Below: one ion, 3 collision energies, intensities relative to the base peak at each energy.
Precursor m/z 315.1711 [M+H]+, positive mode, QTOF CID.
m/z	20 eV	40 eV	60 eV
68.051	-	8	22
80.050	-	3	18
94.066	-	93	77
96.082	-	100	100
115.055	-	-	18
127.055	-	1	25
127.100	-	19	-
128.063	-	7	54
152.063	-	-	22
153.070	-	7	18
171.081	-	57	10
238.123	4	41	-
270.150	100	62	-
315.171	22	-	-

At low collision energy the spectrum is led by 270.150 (C17H20NO2+); at high energy, 96.082 (C6H10N+) takes over.
Question: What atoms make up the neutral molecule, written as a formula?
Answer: C18H22N2O3
Question: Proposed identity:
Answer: (2S,4S)-4-methoxy-1-[2-(naphthalen-1-yloxy)ethyl]pyrrolidine-2-carboxamide
Question: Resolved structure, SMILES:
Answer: c1cc(OCCN2CC(OC)CC2C(N)=O)c2ccccc2c1
